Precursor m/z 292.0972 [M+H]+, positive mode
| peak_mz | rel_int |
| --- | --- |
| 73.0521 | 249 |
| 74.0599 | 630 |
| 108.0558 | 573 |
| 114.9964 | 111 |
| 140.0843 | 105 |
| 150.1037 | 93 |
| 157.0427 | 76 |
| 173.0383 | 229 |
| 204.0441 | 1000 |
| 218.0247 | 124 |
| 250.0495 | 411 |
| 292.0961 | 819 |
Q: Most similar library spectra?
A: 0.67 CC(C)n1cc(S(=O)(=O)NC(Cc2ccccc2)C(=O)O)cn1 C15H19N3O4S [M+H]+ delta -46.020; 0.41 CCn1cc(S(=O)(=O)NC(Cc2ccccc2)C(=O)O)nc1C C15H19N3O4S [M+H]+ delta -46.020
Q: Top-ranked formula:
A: C10H17N3O5S
Q: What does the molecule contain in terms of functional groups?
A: carboxylic acid, methoxy, sulfonamide, pyrazole
Q: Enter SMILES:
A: COCC(NS(=O)(=O)c1cnn(C(C)C)c1)C(=O)O
Q: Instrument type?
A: Bruker timsTOF Pro 2
Q: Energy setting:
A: 20 eV
Q: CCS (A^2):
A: 166.0
